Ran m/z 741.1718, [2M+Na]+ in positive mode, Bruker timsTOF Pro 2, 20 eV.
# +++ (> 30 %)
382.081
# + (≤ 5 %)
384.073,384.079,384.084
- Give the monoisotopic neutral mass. 359.0915
- What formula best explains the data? C15H16F3N3O2S
